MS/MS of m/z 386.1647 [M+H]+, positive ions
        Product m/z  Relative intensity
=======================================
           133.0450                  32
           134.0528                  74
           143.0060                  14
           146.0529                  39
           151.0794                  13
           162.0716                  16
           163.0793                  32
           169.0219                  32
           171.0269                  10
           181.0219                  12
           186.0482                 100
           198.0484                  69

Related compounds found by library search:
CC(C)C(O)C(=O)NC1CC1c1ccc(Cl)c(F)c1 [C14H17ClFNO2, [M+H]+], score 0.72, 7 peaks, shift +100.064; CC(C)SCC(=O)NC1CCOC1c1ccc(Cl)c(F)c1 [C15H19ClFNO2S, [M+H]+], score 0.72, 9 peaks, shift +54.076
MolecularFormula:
C18H25ClFN3O3
Translate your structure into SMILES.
CC(C)(C)N1CCC(NC(=O)NCCC(=O)O)C1c1ccc(Cl)c(F)c1
MS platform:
Bruker timsTOF Pro 2
Energy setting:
60 eV
CCS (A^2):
191.0
